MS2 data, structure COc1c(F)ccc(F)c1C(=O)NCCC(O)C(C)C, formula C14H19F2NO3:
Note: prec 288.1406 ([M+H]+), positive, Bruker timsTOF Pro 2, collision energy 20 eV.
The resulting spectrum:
strong (>30%): 171.0263 [C8H5F2O2+] 270.1308 [C14H18F2NO2+]
medium (5-30%): 135.0452 188.0527 [C8H8F2NO2+] 200.0525 [C9H8F2NO2+]
weak (<5%): 83.0857 [C6H11+] 288.1414 [C14H20F2NO3+]
CCS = 160.3
